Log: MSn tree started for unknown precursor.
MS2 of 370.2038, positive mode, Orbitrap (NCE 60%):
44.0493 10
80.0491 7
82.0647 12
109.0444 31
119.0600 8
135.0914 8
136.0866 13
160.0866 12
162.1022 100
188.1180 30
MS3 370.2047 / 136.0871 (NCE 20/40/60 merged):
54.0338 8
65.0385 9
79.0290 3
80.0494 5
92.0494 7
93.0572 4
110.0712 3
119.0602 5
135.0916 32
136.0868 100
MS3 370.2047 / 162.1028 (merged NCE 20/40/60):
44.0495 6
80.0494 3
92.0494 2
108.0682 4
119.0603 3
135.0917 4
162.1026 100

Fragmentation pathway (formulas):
C20H25FN5O+, minus C13H15FN2O gives C7H10N3+
C20H25FN5O+, minus C11H13FN2O gives C9H12N3+
Question: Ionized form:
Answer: [M+H]+
Question: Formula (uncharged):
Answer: C20H24FN5O
Question: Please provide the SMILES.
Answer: C(C(=O)NCc1ccc(F)cc1)N1CCN(c2ccc(C3CC3)nn2)CC1
Question: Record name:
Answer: 2-[4-(6-cyclopropylpyridazin-3-yl)piperazin-1-yl]-N-[(4-fluorophenyl)methyl]acetamide
